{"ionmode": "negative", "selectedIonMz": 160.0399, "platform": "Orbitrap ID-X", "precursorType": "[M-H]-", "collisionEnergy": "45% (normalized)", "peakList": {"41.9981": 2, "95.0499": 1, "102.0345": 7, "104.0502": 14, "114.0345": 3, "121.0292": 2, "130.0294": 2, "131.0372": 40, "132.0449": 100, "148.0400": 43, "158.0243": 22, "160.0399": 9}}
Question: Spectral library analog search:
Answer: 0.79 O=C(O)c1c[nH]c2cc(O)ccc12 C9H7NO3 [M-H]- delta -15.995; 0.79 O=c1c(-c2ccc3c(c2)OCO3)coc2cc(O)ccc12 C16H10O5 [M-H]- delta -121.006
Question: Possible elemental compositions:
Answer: C4H8ClN5 (+2.2 ppm), C9H7NO2 (-3.1 ppm)
Question: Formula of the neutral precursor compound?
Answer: C9H7NO2
Question: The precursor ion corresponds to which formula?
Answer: C9H6NO2-
Question: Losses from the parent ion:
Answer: CO (carbon monoxide) to 132.0449
Question: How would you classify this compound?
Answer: Indoles and derivatives / Hydroxyindoles
Question: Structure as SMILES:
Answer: O=Cc1c[nH]c2cccc(O)c12
Question: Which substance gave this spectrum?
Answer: 4-hydroxy-1H-indole-3-carbaldehyde
Question: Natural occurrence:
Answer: Arabidopsis thaliana
